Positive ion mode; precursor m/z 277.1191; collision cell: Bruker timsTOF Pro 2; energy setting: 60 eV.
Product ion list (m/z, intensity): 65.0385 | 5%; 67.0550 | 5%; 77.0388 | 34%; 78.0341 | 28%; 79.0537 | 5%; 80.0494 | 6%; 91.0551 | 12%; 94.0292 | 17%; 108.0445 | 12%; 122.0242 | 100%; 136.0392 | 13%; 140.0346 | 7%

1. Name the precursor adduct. [M+H]+
2. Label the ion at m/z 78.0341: C5H4N+
3. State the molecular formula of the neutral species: C14H16N2O4
4. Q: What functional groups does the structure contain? carboxylic acid; amide; pyridine
5. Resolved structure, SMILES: O=C(O)c1ccc(C(=O)NC2COC3(CCC3)C2)nc1
